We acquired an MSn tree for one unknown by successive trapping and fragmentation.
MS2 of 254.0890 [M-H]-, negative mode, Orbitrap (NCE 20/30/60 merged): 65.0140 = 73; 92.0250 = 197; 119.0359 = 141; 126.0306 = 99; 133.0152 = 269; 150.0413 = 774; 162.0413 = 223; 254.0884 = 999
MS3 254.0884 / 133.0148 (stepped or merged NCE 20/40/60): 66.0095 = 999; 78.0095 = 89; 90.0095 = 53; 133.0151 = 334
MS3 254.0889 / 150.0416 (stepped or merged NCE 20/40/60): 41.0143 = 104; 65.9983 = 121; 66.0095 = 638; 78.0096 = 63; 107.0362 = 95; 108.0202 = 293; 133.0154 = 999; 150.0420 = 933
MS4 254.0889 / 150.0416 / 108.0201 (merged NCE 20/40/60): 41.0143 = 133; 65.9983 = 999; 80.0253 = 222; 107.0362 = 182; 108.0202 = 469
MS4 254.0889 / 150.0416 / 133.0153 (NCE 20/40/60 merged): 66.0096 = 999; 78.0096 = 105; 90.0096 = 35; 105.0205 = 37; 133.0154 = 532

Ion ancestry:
C9H12N5O4-, minus C4H11NO3 gives C5HN4O-
C9H12N5O4-, minus C4H8O3 gives C5H4N5O-, minus CH2N2 gives C4H2N3O-
C9H12N5O4-, minus C4H8O3 gives C5H4N5O-, minus H3N gives C5HN4O-
What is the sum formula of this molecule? C9H13N5O4
Identify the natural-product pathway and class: Alkaloids / Pseudoalkaloids
Which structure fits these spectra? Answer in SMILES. Nc1nc(=O)c2ncn(COC(CO)CO)c2[nH]1
Putative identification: Ganciclovir
Reported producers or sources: Homo sapiens, Acremonium persicinum
